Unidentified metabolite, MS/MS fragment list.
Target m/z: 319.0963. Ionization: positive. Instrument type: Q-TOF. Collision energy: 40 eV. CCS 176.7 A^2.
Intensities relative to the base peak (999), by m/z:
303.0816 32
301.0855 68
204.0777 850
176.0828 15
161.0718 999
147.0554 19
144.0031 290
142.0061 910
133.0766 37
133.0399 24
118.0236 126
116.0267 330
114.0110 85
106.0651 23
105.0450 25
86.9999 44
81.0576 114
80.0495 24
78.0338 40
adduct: [M+H]+
neutral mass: 318.0884
precursor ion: C15H16ClN4O2+
fragments: 301.0855 C15H14ClN4O+; 161.0718 C9H9N2O+; 142.0061 C6H5ClNO+; 133.0766 C8H9N2+; 116.0267 C5H7ClN+; 114.0110 C5H5ClN+; 81.0576 C5H7N+; 78.0338 C5H4N+
neutral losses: H2O (water) to 301.0855
formula: C15H15ClN4O2
rdbe: 10
groups: amide; lactam; pyridine; aryl chloride
name: 4-chloro-1-methyl-N-[5-(2-oxopyrrolidin-1-yl)pyridin-2-yl]-1H-pyrrole-2-carboxamide
smiles: Cn1cc(Cl)cc1C(=O)Nc1ccc(N2CCCC2=O)cn1
